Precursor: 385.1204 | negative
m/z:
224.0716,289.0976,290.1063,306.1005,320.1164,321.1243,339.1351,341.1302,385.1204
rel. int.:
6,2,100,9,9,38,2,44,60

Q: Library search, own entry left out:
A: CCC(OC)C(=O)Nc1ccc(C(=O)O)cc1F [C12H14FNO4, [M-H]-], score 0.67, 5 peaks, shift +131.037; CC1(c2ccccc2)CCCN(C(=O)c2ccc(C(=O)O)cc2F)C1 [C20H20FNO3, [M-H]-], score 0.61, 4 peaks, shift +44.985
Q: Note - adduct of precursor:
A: [M-H]-
Q: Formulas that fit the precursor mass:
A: C20H19FN2O5 (-0.3 ppm), C22H23ClO4 (-2.1 ppm), C14H21F3N2O7 (-6.2 ppm), C18H16F2N6O2 (-6.7 ppm), C20H19F5O2 (-7.4 ppm); 138 CHNOPSFCl formulas within 10 ppm
Q: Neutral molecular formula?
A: C20H19FN2O5
Q: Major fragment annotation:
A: 341.1302 C19H18FN2O3-, 321.1243 C19H17N2O3-, 306.1005 C18H14N2O3-
Q: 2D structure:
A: O=C(O)c1ccc(C(=O)Nc2cc(C(=O)N3CCCC3)ccc2OC)c(F)c1
Q: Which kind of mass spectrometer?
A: Bruker timsTOF Pro 2
Q: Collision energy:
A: 20 eV
Q: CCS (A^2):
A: 215.7
